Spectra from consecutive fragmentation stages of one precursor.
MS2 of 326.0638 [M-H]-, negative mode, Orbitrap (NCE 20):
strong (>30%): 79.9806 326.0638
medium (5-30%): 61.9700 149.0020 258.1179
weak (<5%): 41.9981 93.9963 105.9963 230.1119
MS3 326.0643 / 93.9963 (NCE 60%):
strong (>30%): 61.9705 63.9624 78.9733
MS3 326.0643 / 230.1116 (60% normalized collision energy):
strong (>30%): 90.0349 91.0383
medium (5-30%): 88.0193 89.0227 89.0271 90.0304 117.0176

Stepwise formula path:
C13H16N3O3S2-, minus C12H12N2OS gives CH4NO2S-
Formula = C13H17N3O3S2
Smiles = Cc1ccc(C)n1-c1sccc1C(=O)NCCS(N)(=O)=O
